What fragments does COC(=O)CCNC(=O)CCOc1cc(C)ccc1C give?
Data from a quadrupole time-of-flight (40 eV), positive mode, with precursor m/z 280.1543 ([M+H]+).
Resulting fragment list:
77.040 5 C6H5+
79.055 8 C6H7+
87.045 8 C4H7O2+
91.056 2 C7H7+
103.055 8 C8H7+
104.071 4 C4H10NO2+
105.071 100 C8H9+
107.086 8 C8H11+
123.082 8 C8H11O+
135.081 95 C9H11O+
177.092 30 C11H13O2+
